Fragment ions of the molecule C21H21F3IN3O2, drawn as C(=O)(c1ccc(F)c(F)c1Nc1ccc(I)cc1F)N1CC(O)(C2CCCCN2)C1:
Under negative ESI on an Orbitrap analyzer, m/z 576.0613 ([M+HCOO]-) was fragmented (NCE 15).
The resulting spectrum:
530.0535 999 C21H20F3IN3O2-
235.9363 83
293.1086 61
404.9709 33
